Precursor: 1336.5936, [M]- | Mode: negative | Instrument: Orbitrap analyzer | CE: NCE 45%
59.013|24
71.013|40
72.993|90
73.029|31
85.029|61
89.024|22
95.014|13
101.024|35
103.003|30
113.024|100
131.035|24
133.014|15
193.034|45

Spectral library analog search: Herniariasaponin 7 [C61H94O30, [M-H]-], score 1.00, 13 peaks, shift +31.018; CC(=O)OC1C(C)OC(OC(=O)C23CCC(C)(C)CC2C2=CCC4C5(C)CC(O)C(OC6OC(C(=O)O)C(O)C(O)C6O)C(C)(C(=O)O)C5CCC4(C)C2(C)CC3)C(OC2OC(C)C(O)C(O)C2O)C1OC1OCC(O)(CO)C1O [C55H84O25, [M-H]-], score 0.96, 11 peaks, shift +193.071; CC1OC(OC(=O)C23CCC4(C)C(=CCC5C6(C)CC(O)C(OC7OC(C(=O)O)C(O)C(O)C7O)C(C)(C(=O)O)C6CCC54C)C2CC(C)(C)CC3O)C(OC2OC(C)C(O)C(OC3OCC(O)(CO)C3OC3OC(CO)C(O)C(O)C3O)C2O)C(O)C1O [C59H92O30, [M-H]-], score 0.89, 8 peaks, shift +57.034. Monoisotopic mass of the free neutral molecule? 1336.5936. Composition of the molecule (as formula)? C62H96O31. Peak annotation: 113.024 C5H5O3-; 85.029 C4H5O2-; 72.993 C2HO3-. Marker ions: 113.024 = hexuronic-acid or hexose ring fragment, 59.013 = acetate or sugar cross-ring ion. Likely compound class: Prenol lipids / Terpene glycosides. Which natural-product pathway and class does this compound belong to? Terpenoids > Triterpenoids > Oleanane triterpenoids. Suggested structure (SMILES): CC(=O)OC1C(C)OC(OC(=O)C23CCC(C)(C)CC2C2=CCC4C5(C)CC(O)C(OC6OC(C(=O)O)C(O)C(O)C6O)C(C)(C(=O)O)C5CCC4(C)C2(C)CC3)C(OC2OC(C)C(O)C(OC3OC(CO)C(O)C(O)C3O)C2O)C1OC1OC(CO)C(O)C(O)C1O. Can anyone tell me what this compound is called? Herniariasaponin 3.
